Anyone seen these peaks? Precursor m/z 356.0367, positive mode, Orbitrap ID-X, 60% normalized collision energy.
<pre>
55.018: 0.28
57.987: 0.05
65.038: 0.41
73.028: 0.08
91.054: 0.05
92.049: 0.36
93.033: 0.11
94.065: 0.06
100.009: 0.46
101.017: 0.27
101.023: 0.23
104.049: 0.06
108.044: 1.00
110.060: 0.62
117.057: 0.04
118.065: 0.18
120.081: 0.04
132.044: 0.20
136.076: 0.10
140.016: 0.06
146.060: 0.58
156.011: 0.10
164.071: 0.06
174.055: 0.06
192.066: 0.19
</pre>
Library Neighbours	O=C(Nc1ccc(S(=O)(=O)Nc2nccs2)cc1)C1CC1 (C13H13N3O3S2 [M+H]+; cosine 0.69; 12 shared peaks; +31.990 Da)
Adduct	[M+H]+
Formula	C13H13N3O5S2
Fragments	146.060 C9H8NO+; 100.009 C3H4N2S+; 92.049 C6H6N+
Smiles	O=C(O)CCC(=O)Nc1ccc(S(=O)(=O)Nc2nccs2)cc1
Name	succinylsulfathiazole
